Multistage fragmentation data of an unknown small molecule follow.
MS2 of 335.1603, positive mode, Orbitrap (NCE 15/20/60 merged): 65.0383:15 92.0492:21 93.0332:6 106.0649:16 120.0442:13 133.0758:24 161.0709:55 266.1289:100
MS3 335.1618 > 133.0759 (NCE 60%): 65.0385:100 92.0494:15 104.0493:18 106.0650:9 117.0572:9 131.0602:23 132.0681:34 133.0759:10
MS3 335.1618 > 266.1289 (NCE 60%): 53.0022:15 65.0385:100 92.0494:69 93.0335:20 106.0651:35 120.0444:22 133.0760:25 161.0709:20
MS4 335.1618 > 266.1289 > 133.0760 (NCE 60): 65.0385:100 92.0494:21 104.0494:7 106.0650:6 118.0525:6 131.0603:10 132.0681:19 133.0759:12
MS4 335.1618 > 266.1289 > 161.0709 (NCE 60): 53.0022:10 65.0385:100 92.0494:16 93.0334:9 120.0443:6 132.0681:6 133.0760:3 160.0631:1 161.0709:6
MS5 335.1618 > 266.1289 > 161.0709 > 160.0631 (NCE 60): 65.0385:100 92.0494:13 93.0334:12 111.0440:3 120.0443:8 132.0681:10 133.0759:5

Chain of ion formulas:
C18H19N6O+ -(C10H10N4O)-> C8H9N2+
C18H19N6O+ -(C2H3N3)-> C16H16N3O+ -(C8H7NO)-> C8H9N2+
C18H19N6O+ -(C2H3N3)-> C16H16N3O+ -(C7H7N)-> C9H9N2O+ -(H)-> C9H8N2O+
1. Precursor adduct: [M+H]+
2. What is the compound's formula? C18H18N6O
3. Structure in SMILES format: Cc1ncc(C(=O)Nc2ccc(Cn3cncn3)cc2)c(C2CC2)n1
